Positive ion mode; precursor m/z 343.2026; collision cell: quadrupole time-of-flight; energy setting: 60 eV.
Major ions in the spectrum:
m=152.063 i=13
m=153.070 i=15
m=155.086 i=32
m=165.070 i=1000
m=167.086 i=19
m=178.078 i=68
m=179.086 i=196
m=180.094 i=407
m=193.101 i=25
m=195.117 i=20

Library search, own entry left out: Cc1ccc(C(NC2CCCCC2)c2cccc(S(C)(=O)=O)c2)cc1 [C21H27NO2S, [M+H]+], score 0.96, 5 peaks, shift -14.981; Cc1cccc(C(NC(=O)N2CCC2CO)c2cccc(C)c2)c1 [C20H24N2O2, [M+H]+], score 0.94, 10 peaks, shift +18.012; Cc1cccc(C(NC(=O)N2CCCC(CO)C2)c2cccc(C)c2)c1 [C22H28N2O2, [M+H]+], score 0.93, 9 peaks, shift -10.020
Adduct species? [M+H]+
Mass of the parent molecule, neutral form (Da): 342.1943
Which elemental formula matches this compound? C20H26N2O3
In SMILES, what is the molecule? COCC(O)CNC(=O)NC(c1cccc(C)c1)c1cccc(C)c1
